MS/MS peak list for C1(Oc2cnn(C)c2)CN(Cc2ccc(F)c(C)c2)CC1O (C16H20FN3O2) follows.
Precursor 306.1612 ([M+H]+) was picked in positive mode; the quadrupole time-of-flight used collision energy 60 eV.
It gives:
123.0611  100% C8H8F+
103.0551  24%
77.0393  23%
97.0456  8% C6H6F+
121.0456  3% C8H6F+
102.0468  3%
101.0392  3%
95.0297  2% C6H4F+
